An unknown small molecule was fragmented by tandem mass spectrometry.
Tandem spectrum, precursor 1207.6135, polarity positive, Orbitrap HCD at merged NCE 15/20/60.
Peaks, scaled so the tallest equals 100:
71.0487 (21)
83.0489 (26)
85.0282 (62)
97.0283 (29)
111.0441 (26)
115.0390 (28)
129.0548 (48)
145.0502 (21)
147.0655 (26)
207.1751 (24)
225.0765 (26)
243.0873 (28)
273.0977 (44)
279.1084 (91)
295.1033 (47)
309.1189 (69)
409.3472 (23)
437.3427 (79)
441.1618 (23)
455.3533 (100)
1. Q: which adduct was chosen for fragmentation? [M+H]+
2. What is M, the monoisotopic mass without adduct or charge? 1206.6033
3. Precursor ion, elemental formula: C58H95O26+
4. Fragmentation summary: 309.1189 C12H21O9+, 295.1033 C11H19O9+, 279.1084 C11H19O8+, 129.0548 C6H9O3+, 85.0282 C4H5O2+
5. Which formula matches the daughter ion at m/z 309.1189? C12H21O9+
6. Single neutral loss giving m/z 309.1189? C46H74O17
7. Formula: C58H94O26
8. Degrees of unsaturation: 12
9. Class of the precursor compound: Prenol lipids
10. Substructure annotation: ester, alcohol, glycoside
11. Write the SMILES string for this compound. CC1OC(OC2C(OC3CCC4(C)C(CCC5(C)C4CC=C4C6CC(C)(C)CCC6(C(=O)OC6OC(CO)C(OC7OC(CO)C(O)C(O)C7O)C(O)C6O)CCC45C)C3(C)CO)OCC(O)C2OC2OCC(O)C(O)C2O)C(O)C(O)C1O
12. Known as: Fulvotomentoside A
